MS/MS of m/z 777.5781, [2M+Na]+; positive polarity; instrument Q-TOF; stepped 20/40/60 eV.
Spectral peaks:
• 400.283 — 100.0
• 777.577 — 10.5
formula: C23H39NO3
fragments: 400.283 C23H39NNaO3+
